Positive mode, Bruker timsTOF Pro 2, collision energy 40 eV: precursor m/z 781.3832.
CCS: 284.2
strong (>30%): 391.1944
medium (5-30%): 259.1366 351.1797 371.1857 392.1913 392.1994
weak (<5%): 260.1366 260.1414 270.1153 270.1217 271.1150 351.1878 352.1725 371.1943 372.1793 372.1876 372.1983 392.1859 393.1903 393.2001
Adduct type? [2M+H]+
What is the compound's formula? C20H24F2N4O2
Give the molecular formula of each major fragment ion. 391.1944 C20H25F2N4O2+; 259.1366 C11H17F2N4O+
Structure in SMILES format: C1CN(C(=O)CCc2ccccc2)CCC1NC(=O)Cn1ccc(C(F)F)n1
